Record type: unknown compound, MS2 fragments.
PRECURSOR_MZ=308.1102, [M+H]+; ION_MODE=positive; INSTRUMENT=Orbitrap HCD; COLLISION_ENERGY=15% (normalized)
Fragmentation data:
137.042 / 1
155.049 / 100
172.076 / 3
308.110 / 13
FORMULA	C19H17NOS
SMILES	O=C(NCC1(c2cccs2)CC1)c1cccc2ccccc12
